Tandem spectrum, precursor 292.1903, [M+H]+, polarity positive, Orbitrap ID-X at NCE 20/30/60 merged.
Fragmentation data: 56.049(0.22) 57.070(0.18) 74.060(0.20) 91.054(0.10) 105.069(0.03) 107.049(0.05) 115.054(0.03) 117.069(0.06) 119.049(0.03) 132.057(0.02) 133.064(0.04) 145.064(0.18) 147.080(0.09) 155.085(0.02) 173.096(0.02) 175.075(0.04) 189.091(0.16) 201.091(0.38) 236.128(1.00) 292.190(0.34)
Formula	C17H25NO3
Neutral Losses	C4H8 (butene) to 236.128
Class	Tetralins
Name	Levobunolol
Smiles	CC(C)(C)NCC(O)COc1cccc2c1CCCC2=O
